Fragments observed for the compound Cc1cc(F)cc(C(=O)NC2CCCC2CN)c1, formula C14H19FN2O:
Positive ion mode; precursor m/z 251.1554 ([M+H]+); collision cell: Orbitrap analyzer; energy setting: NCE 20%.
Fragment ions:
81.070:3 137.040:25 154.066:12 234.129:100 251.156:28
